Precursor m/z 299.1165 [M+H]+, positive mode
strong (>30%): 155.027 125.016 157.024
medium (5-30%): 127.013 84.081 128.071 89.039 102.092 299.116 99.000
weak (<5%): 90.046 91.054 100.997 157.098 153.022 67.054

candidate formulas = C7H19ClN8OS (+0.4 ppm), C14H19ClN2O3 (+2.7 ppm), C13H24Cl2O3 (-3.4 ppm), C10H17F3N4OS (+5.7 ppm); 38 CHNOPSFCl formulas within 10 ppm
formula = C14H19ClN2O3
fragments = 155.027 C8H8ClO+; 125.016 C7H6Cl+; 84.081 C5H10N+
diagnostic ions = 125.016 = chlorobenzyl; 91.054 = benzyl/tropylium; 84.081 = tetrahydropyridinium (piperidine type)
smiles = COc1cc(Cl)ccc1CNC(=O)N1CCCC(O)C1
name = N-[(4-chloro-2-methoxyphenyl)methyl]-3-hydroxypiperidine-1-carboxamide
instrument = Bruker timsTOF Pro 2
collision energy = stepped 20/40/60 eV
ccs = 167.8
